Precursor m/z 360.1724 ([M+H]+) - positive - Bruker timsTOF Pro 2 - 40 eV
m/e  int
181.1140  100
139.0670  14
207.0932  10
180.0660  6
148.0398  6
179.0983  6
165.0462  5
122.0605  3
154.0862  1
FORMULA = C19H22FN3O3
SMILES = COC(=O)c1c(C)[nH]c(C(=O)Nc2cc(F)cc(N3CCCC3)c2)c1C
